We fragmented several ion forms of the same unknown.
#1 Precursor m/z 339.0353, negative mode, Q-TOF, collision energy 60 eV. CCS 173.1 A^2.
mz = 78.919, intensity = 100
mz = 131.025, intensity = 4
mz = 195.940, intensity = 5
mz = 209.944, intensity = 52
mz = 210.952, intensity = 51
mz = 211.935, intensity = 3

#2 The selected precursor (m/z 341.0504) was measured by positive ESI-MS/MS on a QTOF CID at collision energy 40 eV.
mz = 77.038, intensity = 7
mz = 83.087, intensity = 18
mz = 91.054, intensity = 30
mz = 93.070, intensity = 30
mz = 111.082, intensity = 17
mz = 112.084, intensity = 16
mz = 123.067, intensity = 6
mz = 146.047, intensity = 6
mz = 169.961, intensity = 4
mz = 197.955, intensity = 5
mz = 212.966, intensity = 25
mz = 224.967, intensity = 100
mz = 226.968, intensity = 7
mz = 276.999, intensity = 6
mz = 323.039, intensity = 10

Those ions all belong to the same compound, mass 340.0426 from 339.0353 as [M-H]-, 340.0431 from 341.0504 as [M+H]+.
Proposed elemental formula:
C14H17BrN2O3
Formula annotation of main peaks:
from the [M+H]+ precursor, 224.967 C8H6BrN2O+; 212.966 C7H6BrN2O+; 93.070 C7H9+; 91.054 C7H7+; 83.087 C6H11+
Structure, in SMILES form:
OC1(CCNc2nc3cc(Br)ccc3o2)CCCOC1
